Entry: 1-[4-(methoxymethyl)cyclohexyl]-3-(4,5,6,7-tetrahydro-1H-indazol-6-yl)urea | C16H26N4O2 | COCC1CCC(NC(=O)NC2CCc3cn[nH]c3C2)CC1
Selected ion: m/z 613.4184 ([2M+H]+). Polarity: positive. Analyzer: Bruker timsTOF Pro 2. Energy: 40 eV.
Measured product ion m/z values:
mz: [95.0852, 112.1136, 127.1122, 138.1023, 144.1392, 181.1101, 307.2142]
relInt: [9, 7, 19, 7, 100, 6, 77]
CCS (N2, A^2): 254.4
